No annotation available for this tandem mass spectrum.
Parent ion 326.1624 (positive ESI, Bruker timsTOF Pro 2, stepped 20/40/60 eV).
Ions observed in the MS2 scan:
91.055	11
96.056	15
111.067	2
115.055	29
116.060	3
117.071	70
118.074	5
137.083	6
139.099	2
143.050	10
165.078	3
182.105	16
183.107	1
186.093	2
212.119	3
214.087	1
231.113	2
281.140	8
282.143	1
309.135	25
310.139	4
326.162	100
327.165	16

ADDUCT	[M+H]+
NEUTRAL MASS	325.1539
PRECURSOR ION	C17H20N5O2+
FRAGMENTS	309.135 C17H17N4O2+, 117.071 C9H9+, 115.055 C9H7+
FORMULA	C17H19N5O2
RDBE	11
GROUPS	amide; benzene ring
SMILES	Cc1nnc2n1CC(C(N)=O)N(C(=O)C1Cc3ccccc3C1)C2
NAME	7-(2,3-dihydro-1H-indene-2-carbonyl)-3-methyl-5H,6H,7H,8H-[1,2,4]triazolo[4,3-a]pyrazine-6-carboxamide
